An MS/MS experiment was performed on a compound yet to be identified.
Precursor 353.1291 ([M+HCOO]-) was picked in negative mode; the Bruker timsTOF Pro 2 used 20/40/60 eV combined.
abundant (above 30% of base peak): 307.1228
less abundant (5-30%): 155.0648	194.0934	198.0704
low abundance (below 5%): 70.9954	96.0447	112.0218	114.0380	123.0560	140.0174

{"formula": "C14H20N4O2S", "smiles": "Cc1nc(C)c(C(C)NC(=O)NCc2c(C)noc2C)s1"}
